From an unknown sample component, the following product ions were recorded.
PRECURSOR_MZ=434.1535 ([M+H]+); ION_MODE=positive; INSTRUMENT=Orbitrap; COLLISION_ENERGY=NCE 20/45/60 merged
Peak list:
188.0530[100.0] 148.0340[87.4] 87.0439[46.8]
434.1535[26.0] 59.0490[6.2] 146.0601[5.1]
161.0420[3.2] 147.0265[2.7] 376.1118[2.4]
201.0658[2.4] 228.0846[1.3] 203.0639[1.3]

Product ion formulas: 188.0530 C11H10NS+, 87.0439 C4H7O2+, 59.0490 C3H7O+. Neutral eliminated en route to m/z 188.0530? C13H14N2O3. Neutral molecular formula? C24H23N3O3S. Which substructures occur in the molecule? benzene ring; thiazole. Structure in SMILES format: Cc1ccc(-c2csc(Cn3nc(CC4OCCCO4)c4ccccc4c3=O)n2)cc1. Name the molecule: PHT-7.3.
